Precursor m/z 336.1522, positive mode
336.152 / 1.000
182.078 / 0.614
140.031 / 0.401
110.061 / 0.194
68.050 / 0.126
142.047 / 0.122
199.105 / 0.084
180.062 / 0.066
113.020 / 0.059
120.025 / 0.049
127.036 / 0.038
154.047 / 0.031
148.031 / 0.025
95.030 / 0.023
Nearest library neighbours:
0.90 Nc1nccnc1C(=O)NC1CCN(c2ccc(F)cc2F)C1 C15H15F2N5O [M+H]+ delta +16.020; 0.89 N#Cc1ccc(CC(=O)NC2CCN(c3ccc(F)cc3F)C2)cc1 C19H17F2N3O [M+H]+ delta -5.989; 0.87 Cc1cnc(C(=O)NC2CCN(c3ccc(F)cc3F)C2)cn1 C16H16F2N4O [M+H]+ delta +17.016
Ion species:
[M+H]+
So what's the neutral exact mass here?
335.1445
Which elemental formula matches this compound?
C17H19F2N3O2
Peak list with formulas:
199.105 C10H13F2N2+; 182.078 C10H10F2N+; 180.062 C10H8F2N+; 142.047 C7H6F2N+; 140.031 C7H4F2N+; 127.036 C7H5F2+; 113.020 C6H3F2+; 68.050 C4H6N+
Predicted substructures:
amide; aniline nitrogen; benzene ring; pyrrolidine; aryl fluoride
Elucidated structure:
Cc1noc(C)c1CC(=O)NC1CCN(c2ccc(F)cc2F)C1
MS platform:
Bruker timsTOF Pro 2
Collision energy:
20/40/60 eV combined
Collision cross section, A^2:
179.1
